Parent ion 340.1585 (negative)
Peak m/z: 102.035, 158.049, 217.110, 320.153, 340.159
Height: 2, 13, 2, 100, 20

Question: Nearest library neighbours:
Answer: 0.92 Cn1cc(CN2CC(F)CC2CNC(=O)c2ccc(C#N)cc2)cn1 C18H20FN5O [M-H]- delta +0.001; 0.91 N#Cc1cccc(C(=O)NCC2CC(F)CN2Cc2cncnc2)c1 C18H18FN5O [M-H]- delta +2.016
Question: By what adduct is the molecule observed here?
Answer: [M-H]-
Question: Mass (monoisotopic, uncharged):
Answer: 341.1652
Question: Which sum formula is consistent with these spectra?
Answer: C18H20FN5O
Question: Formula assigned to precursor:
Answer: C18H19FN5O-
Question: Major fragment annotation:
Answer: 320.153 C18H18N5O-
Question: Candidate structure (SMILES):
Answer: Cn1nccc1CN1CC(F)CC1CNC(=O)c1ccc(C#N)cc1
Question: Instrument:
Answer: Bruker timsTOF Pro 2
Question: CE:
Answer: 20 eV
Question: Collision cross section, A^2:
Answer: 183.3
